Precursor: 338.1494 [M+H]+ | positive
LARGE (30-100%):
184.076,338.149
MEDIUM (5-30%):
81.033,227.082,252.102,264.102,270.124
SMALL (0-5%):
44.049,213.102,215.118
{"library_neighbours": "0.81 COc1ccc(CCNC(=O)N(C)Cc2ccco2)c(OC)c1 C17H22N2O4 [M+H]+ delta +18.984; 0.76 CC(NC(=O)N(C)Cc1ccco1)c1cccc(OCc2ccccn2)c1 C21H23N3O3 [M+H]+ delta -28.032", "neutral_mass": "337.1426", "formula": "C19H19N3O3", "groups": "urea, benzene ring, pyridine, furan", "smiles": "CN(Cc1cccnc1Oc1ccccc1)C(=O)NCc1ccco1", "name": "3-[(FURAN-2-YL)METHYL]-1-METHYL-1-[(2-PHENOXYPYRIDIN-3-YL)METHYL]UREA", "instrument": "Orbitrap ID-X", "collision_energy": "NCE 20"}
